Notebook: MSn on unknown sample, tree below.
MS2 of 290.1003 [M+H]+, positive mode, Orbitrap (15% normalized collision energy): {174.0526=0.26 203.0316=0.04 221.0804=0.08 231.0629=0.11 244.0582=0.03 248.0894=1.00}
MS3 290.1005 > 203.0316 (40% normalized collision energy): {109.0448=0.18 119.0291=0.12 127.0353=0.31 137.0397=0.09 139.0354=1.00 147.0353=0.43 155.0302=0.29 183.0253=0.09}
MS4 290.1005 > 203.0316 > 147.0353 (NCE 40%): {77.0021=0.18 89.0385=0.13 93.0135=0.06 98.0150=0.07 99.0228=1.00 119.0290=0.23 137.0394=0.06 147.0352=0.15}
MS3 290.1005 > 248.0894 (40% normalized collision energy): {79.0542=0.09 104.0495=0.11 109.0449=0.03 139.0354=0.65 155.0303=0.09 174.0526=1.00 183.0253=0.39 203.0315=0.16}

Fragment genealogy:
C13H15F3NO3+ -(C4H9NO)-> C9H6F3O2+
C13H15F3NO3+ -(C2H2O)-> C11H13F3NO2+
1. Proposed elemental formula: C13H14F3NO3
2. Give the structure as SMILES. CCOC(=O)C(NC(C)=O)(c1ccccc1)C(F)(F)F
